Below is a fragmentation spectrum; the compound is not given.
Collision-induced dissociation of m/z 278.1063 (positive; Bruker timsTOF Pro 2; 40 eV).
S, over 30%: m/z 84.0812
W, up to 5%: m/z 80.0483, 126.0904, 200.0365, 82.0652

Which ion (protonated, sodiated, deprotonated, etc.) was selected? [M+H]+
Write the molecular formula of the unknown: C11H19NO5S
Suggested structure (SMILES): CC(C)S(=O)(=O)CC(=O)N1CCCC1(C)C(=O)O
Name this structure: 2-methyl-1-[2-(propane-2-sulfonyl)acetyl]pyrrolidine-2-carboxylic acid
